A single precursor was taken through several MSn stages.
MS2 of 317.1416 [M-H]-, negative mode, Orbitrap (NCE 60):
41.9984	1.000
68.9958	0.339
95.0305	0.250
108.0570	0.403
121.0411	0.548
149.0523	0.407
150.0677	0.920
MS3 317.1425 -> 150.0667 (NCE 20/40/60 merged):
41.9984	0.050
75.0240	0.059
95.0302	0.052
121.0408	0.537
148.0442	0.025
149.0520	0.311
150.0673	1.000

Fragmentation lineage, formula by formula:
C16H18FN4O2- -(C9H10FNO)-> C7H8N3O-
- Empirical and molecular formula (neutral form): C16H19FN4O2
- Suggested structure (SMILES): C1(O)CCC(NC(=O)Nc2cnn(-c3ccccc3F)c2)CC1
- Assigned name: 3-[1-(2-fluorophenyl)-1H-pyrazol-4-yl]-1-[(1r,4r)-4-hydroxycyclohexyl]urea
